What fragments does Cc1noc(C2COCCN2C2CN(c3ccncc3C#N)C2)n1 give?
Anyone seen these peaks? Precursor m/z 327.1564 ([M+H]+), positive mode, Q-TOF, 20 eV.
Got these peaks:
intense: 286.131 [C14H16N5O2+] / 167.082 [C8H11N2O2+]
moderate: 327.158 [C16H19N6O2+] / 201.078 [C10H9N4O+]
faint: 153.067 [C7H9N2O2+] / 152.059 / 138.056 [C7H8NO2+] / 132.056 [C7H6N3+] / 111.069
Collision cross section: 180.4
